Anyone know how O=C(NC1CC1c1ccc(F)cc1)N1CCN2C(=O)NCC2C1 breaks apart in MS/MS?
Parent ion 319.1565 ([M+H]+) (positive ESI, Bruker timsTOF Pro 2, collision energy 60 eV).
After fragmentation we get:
- 111.0558   999
- 115.0549   302
- 126.0671   281
- 85.0389   198
- 99.0553   180
- 83.0603   176
- 69.0452   150
- 133.0459   133
- 135.0615   126
- 97.0766   114
- 109.0446   103
- 80.0496   89
- 113.0720   58
- 82.0643   51
- 125.0723   51
- 82.0294   50
Ion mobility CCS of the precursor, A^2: 173.7
